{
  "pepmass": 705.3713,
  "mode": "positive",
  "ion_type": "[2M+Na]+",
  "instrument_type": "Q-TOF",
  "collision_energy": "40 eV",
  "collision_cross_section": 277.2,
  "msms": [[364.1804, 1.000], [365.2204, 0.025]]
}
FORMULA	C20H24FN3O
